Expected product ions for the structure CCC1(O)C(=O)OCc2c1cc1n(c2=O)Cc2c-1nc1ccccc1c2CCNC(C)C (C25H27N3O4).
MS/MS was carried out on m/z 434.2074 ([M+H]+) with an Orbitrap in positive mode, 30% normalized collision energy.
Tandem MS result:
s (>30%):
363.134
m (5-30%):
119.085 / 120.088 / 434.208 / 72.080 / 135.081
w (<5%):
100.075
